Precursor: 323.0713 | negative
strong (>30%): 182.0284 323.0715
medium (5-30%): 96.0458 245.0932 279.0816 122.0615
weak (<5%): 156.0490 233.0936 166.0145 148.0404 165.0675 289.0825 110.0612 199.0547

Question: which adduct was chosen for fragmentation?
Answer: [M-H]-
Question: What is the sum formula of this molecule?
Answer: C14H16N2O5S
Question: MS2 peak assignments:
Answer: 279.0816 C13H15N2O3S-; 245.0932 C13H13N2O3-; 182.0284 C8H8NO2S-; 156.0490 C7H10NOS-; 122.0615 C7H8NO-; 96.0458 C5H6NO-
Question: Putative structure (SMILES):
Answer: CC12CCC(=O)N1C(C(=O)NCc1ccc(C(=O)O)o1)CS2
Question: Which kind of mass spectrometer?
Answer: Bruker timsTOF Pro 2
Question: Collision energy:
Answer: 20 eV
Question: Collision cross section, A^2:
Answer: 168.9
